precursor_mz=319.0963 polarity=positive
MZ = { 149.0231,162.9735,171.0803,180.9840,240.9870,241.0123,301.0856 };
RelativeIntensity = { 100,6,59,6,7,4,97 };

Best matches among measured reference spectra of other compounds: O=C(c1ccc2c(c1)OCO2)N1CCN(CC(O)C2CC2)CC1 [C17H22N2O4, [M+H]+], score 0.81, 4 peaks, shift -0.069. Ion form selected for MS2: [M+H]+. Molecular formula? C20H14O4. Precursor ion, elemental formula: C20H15O4+. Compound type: Benzene and substituted derivatives / Benzophenones. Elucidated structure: O=C(O)c1ccccc1C(=O)c1ccc(O)c(-c2ccccc2)c1. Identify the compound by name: Fendizoic acid. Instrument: Orbitrap ID-X. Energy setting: 15% (normalized).
